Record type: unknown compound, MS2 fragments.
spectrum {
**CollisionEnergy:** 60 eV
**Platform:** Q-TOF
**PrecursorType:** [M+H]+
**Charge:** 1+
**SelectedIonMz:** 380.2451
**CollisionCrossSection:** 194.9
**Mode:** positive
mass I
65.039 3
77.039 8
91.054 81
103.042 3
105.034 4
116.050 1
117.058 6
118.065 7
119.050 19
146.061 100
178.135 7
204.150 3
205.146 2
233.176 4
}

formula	C22H29N5O
smiles	COc1ccc(CN2CCCC(c3n[nH]c(C4CCCCC4)n3)C2)cc1C#N
name	5-{[3-(5-cyclohexyl-1H-1,2,4-triazol-3-yl)piperidin-1-yl]methyl}-2-methoxybenzonitrile
